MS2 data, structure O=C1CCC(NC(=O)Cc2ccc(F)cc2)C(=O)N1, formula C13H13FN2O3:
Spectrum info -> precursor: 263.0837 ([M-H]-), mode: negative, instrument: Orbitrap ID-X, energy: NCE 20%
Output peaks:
109.0402:3 127.0507:100 135.0246:18 263.0831:5
